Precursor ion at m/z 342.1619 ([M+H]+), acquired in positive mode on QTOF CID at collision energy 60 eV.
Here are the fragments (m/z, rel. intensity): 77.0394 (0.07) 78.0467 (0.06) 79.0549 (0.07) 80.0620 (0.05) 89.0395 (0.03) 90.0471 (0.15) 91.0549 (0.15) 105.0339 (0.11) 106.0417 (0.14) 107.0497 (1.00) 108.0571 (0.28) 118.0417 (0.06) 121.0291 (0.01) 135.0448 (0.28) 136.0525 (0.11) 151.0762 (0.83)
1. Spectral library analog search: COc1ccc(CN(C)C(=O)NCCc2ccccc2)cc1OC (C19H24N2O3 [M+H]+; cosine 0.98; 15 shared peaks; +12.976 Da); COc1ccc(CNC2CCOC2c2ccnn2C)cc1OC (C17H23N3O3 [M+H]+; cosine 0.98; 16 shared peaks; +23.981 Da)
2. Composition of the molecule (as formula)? C19H20FN3O2
3. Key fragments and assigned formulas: 151.0762 C9H11O2+, 135.0448 C8H7O2+, 105.0339 C7H5O+
4. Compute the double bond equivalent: 11
5. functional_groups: methoxy, benzene ring, pyrazole, aryl fluoride
6. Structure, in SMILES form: COc1ccc(CNc2cnn(-c3ccccc3F)c2C)cc1OC
